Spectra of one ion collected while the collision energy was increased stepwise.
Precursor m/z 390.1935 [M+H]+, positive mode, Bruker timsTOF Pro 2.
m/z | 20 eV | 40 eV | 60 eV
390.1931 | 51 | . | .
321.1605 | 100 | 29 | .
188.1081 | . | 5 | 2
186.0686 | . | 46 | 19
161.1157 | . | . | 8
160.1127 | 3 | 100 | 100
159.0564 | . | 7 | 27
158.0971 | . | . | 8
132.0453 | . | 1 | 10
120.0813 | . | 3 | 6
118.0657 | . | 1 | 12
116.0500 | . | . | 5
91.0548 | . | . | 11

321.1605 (C20H21N2O2+) is most intense at low collision energy but is overtaken by 160.1127 (C11H14N+) at high collision energy.
FRAGMENTS: 321.1605 C20H21N2O2+, 160.1127 C11H14N+, 159.0564 C9H7N2O+, 132.0453 C8H6NO+, 118.0657 C8H8N+, 91.0548 C7H7+
FORMULA: C22H23N5O2
SMILES: Cc1ccc(N2CCCC(NC(=O)c3ccccc3Cn3cncn3)C2=O)cc1
NAME: N-[1-(4-methylphenyl)-2-oxopiperidin-3-yl]-2-[(1H-1,2,4-triazol-1-yl)methyl]benzamide
